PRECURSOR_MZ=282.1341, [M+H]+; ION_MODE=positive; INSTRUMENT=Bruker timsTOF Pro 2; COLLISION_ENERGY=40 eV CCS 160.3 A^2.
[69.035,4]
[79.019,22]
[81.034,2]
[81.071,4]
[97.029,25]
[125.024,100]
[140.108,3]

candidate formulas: C14H19NO5 (+1.8 ppm), C9H20ClN5O3 (+4.8 ppm), C14H20ClN3O (-9.5 ppm); 15 CHNOPSFCl formulas within 10 ppm
formula: C14H19NO5
precursor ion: C14H20NO5+
smiles: C1(CC)OCCC1C(=O)N(C)Cc1ccc(C(=O)O)o1
